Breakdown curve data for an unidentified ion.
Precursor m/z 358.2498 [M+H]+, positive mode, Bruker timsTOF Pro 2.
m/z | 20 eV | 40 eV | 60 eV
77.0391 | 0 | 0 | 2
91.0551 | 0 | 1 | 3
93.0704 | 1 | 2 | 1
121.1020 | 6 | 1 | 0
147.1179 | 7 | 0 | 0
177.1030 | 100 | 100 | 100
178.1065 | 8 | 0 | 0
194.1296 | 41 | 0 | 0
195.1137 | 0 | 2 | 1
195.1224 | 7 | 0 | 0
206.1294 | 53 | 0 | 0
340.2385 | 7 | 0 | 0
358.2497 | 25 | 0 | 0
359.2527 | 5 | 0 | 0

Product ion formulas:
206.1294 C11H16N3O+, 194.1296 C10H16N3O+, 177.1030 C10H13N2O+
What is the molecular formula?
C21H31N3O2
Translate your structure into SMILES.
C1CCCC(c2cc(C(=O)N3CC4(CCC4)C3C3CCOCC3)[nH]n2)C1
